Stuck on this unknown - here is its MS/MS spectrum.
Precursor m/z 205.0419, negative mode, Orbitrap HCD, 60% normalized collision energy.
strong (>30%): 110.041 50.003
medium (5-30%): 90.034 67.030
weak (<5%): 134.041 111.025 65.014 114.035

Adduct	[M-H]-
Precursor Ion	C10H6FN2O2-
Fragments	67.030 C3H3N2-; 50.003 C3N-
Formula	C10H7FN2O2
Rdbe	8
Smiles	O=C(O)c1cc(F)ccc1-n1ccnc1
